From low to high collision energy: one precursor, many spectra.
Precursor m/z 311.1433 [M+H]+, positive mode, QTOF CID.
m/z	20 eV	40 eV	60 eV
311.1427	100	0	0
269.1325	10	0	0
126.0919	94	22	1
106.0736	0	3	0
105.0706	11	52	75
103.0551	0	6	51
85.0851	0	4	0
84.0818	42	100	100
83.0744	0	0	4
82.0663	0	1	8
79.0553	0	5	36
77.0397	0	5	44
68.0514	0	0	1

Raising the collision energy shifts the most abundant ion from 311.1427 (C15H23N2O3S+) to 84.0818 (C5H10N+).
List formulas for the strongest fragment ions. 269.1325 C13H21N2O2S+; 126.0919 C7H12NO+; 105.0706 C8H9+; 103.0551 C8H7+; 84.0818 C5H10N+; 79.0553 C6H7+; 77.0397 C6H5+. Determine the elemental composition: C15H22N2O3S. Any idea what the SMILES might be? CC(=O)N1CCC(NS(=O)(=O)CCc2ccccc2)CC1.
